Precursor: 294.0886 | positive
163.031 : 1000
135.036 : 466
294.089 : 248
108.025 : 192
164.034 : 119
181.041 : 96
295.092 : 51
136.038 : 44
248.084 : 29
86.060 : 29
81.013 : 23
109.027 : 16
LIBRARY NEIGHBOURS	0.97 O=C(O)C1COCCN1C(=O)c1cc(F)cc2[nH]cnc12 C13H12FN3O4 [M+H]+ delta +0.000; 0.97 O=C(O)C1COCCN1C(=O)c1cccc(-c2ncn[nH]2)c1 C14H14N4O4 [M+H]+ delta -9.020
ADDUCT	[M+H]+
CANDIDATE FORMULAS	C13H12FN3O4 (+0.5 ppm), C14H16NO4P (-1.3 ppm), C13H15N3O3S (-7.1 ppm); 43 CHNOPSFCl formulas within 10 ppm
FORMULA	C13H12FN3O4
FRAGMENTS	163.031 C8H4FN2O+, 135.036 C7H4FN2+
SMILES	O=C(O)C1CN(C(=O)c2cc(F)cc3[nH]cnc23)CCO1
NAME	4-(6-fluoro-1H-1,3-benzodiazole-4-carbonyl)morpholine-2-carboxylic acid
INSTRUMENT	Bruker timsTOF Pro 2
COLLISION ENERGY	20/40/60 eV combined
CCS	161.3
